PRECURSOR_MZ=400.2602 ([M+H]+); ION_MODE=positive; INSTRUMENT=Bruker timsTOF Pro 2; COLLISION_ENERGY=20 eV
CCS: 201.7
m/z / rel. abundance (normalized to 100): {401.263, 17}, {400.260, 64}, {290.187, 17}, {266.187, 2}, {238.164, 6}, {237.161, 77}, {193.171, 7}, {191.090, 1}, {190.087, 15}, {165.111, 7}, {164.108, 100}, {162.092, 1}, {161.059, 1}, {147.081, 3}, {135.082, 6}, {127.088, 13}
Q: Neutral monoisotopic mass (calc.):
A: 399.2522
Q: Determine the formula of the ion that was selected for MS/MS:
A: C23H34N3O3+
Q: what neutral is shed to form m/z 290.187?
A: C7H10O
Q: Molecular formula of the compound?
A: C23H33N3O3
Q: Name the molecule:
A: N-(1-cyclohexanecarbonylpiperidin-4-yl)-5-(furan-2-yl)-4-methyl-1,2,3,6-tetrahydropyridine-1-carboxamide
Q: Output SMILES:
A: CC1=C(c2ccco2)CN(C(=O)NC2CCN(C(=O)C3CCCCC3)CC2)CC1
